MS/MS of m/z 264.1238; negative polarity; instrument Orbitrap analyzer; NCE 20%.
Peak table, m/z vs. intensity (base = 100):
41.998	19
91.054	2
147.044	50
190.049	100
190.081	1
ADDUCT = [M-H]-
DIAGNOSTIC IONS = 41.998 = cyanate
FORMULA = C14H19NO4
SMILES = CC(C)(C)OC(=O)NC(Cc1ccccc1)C(=O)O
